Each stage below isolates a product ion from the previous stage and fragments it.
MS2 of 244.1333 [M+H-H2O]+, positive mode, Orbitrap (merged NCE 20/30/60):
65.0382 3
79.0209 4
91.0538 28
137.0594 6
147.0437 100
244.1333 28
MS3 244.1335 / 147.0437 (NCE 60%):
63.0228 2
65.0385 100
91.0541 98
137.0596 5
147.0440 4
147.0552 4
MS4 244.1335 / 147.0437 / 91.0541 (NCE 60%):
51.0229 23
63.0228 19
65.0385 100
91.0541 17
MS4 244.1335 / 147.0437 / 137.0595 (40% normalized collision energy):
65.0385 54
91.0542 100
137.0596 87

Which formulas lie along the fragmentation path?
C15H18NO2+, minus C6H11N gives C9H7O2+, minus C2O2 gives C7H7+
FORMULA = C15H19NO3
SMILES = CC1(O)CCCN(C(=O)c2ccc3c(c2)CCO3)C1
